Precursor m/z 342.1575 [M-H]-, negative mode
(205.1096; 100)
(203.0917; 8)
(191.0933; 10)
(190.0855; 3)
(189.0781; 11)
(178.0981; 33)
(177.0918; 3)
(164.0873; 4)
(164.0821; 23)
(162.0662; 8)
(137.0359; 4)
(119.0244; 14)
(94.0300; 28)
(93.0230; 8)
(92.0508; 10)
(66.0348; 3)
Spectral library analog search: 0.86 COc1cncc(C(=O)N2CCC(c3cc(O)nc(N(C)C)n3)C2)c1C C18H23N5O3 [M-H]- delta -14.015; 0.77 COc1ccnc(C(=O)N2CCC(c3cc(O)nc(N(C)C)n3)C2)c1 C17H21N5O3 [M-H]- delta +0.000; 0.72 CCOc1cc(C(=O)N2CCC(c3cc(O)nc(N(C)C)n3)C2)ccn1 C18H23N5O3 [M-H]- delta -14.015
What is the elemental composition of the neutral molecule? C17H21N5O3
Canonical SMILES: COc1cccnc1C(=O)N1CCC(c2cc(O)nc(N(C)C)n2)C1
Instrument: Bruker timsTOF Pro 2
Collision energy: 60 eV
CCS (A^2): 183.3
